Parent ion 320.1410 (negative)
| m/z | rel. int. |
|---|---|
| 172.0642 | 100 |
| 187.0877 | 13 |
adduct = [M-H]-
candidate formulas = C12H24F4NO2P (+0.6 ppm), C13H25Cl2N5 (-1.3 ppm), C19H19N3O2 (+1.7 ppm), C14H20ClN7 (+4.4 ppm), C14H25FNO4P (-7.0 ppm); 33 CHNOPSFCl formulas within 10 ppm
formula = C19H19N3O2
precursor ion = C19H18N3O2-
groups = amide; benzene ring; pyrimidine
smiles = C(C)c1ccc2nc(CC(=O)Nc3ccc(C)cc3)[nH]c(=O)c2c1
name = 2-(6-ethyl-4-oxo-3,4-dihydroquinazolin-2-yl)-N-(4-methylphenyl)acetamide
instrument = Bruker timsTOF Pro 2
collision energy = 60 eV
ccs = 184.4
